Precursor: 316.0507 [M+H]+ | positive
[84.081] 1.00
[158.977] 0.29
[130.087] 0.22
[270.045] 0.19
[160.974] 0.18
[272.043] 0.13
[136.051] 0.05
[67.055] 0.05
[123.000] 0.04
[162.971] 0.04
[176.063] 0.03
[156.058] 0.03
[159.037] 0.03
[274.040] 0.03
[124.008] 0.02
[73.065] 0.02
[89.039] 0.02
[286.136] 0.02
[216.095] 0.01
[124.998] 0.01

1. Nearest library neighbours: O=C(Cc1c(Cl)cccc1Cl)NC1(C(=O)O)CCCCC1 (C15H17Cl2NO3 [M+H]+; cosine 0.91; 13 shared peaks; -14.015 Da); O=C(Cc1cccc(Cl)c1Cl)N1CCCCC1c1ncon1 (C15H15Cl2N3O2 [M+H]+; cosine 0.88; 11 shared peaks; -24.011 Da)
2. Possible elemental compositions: C14H15Cl2NO3 (+1.7 ppm), C11H3F2N9O (+1.8 ppm), C12H17Cl2F2NS (+2.4 ppm); 70 CHNOPSFCl formulas within 10 ppm
3. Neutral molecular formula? C14H15Cl2NO3
4. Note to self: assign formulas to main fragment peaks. 270.045 C13H14Cl2NO+; 158.977 C7H5Cl2+; 130.087 C6H12NO2+; 123.000 C7H4Cl+; 84.081 C5H10N+; 67.055 C5H7+
5. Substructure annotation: carboxylic acid; amide; benzene ring; aryl chloride
6. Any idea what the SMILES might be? O=C(Cc1ccc(Cl)c(Cl)c1)NC1(C(=O)O)CCCC1
7. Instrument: Bruker timsTOF Pro 2
8. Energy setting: stepped 20/40/60 eV
9. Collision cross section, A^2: 165.8
